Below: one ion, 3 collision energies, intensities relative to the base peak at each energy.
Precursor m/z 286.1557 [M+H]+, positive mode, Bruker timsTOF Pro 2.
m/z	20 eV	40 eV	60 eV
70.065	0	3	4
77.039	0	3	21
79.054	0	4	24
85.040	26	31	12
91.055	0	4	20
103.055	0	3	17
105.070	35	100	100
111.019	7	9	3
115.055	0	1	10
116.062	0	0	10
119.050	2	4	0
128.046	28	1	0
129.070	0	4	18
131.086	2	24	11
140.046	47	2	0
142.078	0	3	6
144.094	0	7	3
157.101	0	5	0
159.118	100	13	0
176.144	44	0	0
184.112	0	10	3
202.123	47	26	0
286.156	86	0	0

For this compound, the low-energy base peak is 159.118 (C12H15+) and the high-energy base peak is 105.070 (C8H9+).
Fragments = 202.123 C13H16NO+; 184.112 C13H14N+; 176.144 C12H18N+; 159.118 C12H15+; 140.046 C5H6N3O2+; 131.086 C10H11+; 129.070 C10H9+; 128.046 C4H6N3O2+
Formula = C16H19N3O2
Smiles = Cc1ccc(CC2CCCN2C(=O)Nc2ccon2)cc1
